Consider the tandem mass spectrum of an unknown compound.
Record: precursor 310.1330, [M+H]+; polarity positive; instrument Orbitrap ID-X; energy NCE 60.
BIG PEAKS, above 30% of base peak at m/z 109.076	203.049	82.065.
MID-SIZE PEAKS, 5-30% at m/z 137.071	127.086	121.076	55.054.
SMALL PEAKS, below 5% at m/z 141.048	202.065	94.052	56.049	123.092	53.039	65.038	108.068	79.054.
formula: C13H19N5O2S
smiles: CCc1cc(CNS(=O)(=O)c2cn3c(n2)CCCC3)[nH]n1
name: N-[(3-ethyl-1H-pyrazol-5-yl)methyl]-5H,6H,7H,8H-imidazo[1,2-a]pyridine-2-sulfonamide
